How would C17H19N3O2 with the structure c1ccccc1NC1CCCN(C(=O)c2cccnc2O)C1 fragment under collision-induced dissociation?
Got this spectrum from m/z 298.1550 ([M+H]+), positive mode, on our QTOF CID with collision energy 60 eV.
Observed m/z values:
strong (>30%): 84.081 [C5H10N+] 94.029 [C5H4NO+] 122.024 [C6H4NO2+]
weak (<5%): 66.035 [C4H4N+] 67.019 [C4H3O+] 77.040 [C6H5+]
